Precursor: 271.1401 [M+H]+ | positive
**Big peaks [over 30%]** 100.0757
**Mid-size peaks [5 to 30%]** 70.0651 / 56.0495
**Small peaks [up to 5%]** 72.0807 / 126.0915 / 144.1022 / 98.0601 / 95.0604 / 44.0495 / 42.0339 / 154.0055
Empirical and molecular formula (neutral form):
C11H18N4O4
What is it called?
Morinidazole (R enantiomer)
SMILES:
Cc1ncc([N+](=O)[O-])n1CC(O)CN1CCOCC1
Instrument:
Orbitrap ID-X
Which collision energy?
NCE 60
